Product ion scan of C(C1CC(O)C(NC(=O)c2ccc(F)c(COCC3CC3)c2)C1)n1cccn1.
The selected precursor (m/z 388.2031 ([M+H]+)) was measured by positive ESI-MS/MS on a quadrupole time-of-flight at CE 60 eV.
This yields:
69.0458 / 10.3,
77.0396 / 21.1,
79.0551 / 23.8,
83.0301 / 13.6,
107.0298 / 10.1,
109.0454 / 100.0,
137.0405 / 92.5,
153.0357 / 12.5
